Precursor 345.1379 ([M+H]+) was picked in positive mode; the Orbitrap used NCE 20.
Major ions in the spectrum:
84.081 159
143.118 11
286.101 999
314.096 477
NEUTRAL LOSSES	CH5N (methylamine) to 314.096
FORMULA	C17H20N4O2S
SMILES	CNC(=O)C1CCCCN1C(=O)Cc1csc(-c2cccnc2)n1
